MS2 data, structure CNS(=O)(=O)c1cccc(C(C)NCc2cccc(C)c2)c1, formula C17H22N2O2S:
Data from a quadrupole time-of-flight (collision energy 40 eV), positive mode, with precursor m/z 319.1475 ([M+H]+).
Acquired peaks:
SHORT (below 5%) | 198.059 [C9H12NO2S+] 134.097 [C9H12N+]
MEDIUM (5-30%) | 169.032 [C8H9O2S+] 103.054 [C8H7+] 93.996 [CH4NO2S+] 79.054 [C6H7+] 77.039 [C6H5+]
TALL (above 30% of base peak) | 105.070 [C8H9+]
CCS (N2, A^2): 180.8
